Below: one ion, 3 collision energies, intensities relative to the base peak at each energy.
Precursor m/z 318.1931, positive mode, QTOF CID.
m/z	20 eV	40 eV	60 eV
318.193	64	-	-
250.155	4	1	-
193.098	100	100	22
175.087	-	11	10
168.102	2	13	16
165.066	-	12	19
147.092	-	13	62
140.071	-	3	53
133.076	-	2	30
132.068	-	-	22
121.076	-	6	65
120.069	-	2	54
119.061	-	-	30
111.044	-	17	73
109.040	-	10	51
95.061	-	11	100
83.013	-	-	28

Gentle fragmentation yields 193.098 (C10H13N2O2+) as the main ion, while stronger fragmentation makes 95.061 (C5H7N2+) the main ion.
adduct: [M+H]+
fragments: 193.098 C10H13N2O2+, 175.087 C10H11N2O+, 168.102 C9H14NO2+, 165.066 C8H9N2O2+, 147.092 C9H11N2+, 140.071 C7H10NO2+, 133.076 C8H9N2+, 132.068 C8H8N2+
formula: C16H23N5O2
smiles: C(Cn1cccn1)N(C)C(=O)C1CCCOC1c1nccn1C
